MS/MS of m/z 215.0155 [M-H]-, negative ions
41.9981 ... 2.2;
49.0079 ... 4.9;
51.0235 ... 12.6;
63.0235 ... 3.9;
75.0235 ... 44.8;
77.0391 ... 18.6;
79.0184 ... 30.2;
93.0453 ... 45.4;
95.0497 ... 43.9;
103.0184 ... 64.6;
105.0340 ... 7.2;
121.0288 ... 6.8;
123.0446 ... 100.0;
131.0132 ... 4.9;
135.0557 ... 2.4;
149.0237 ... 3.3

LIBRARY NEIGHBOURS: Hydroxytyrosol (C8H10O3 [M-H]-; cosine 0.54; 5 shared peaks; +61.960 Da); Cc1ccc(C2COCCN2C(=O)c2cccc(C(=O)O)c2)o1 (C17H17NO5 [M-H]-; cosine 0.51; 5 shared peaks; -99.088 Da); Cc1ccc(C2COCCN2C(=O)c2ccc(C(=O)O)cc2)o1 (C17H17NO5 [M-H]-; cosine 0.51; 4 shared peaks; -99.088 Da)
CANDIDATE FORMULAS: C4H7ClF2N4O2 (+1.0 ppm), C7H8F4OS (-2.0 ppm), C9H6F2O4 (-3.0 ppm), C10H7F3S (+3.3 ppm); 13 CHNOPSFCl formulas within 5 ppm
FORMULA: C9H6F2O4
SMILES: c12cc(CC(=O)O)ccc1OC(F)(F)O2
INSTRUMENT: Orbitrap ID-X
COLLISION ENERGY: 60% (normalized)
